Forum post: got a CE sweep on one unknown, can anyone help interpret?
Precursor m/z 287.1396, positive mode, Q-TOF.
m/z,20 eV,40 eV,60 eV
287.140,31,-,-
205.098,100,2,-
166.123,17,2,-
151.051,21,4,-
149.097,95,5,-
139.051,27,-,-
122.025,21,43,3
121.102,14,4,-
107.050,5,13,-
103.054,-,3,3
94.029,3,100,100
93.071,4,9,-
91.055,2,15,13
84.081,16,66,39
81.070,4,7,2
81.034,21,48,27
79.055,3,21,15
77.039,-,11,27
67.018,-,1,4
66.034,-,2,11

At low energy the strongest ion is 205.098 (C11H13N2O2+), but at high energy 94.029 (C5H4NO+) outgrows it.
ADDUCT: [M+H]+
FORMULA: C16H18N2O3
SMILES: c1ccnc(C(=O)N2CCCCCC2c2ccco2)c1O
NAME: 2-[2-(furan-2-yl)azepane-1-carbonyl]pyridin-3-ol
